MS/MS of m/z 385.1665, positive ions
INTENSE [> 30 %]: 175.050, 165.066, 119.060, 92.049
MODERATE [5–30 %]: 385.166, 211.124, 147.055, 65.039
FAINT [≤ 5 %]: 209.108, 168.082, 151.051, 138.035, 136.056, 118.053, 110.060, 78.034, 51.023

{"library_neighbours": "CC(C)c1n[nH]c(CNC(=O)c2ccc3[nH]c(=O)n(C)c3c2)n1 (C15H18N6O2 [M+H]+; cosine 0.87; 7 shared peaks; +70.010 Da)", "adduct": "[M+H]+", "candidate_formulas": "C14H22FN8O2P (+1.3 ppm), C20H21FN4O3 (-1.4 ppm), C13H21FN10OS (-3.2 ppm); 49 CHNOPSFCl formulas within 5 ppm", "formula": "C20H21FN4O3", "fragments": "211.124 C11H16FN2O+, 175.050 C9H7N2O2+, 147.055 C8H7N2O+, 119.060 C7H7N2+, 92.049 C6H6N+", "rdbe": "12", "smiles": "c1cc(N2CCN(C(=O)c3ccc4[nH]c(=O)n(C)c4c3)CC2)c(OC)cc1F", "name": "6-[4-(4-fluoro-2-methoxyphenyl)piperazine-1-carbonyl]-1-methyl-2,3-dihydro-1H-1,3-benzodiazol-2-one", "instrument": "Orbitrap ID-X, MSn scans merged into one pseudo-MS2", "collision_energy": "NCE 15/20/30/40/60 merged"}
